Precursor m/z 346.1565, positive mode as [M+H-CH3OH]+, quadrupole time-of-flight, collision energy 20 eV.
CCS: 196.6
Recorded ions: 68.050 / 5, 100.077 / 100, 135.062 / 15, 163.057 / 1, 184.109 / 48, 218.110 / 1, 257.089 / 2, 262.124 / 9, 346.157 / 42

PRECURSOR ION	C21H20N3O2+
FORMULA	C22H23N3O3
RDBE	13
NAME	3-(4-benzylpiperazine-1-carbonyl)-6-methoxyquinolin-2-ol
SMILES	COc1ccc2nc(O)c(C(=O)N3CCN(Cc4ccccc4)CC3)cc2c1
